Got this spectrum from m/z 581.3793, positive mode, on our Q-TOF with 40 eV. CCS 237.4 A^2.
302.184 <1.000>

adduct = [2M+Na]+
neutral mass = 279.1947
formula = C15H25N3O2
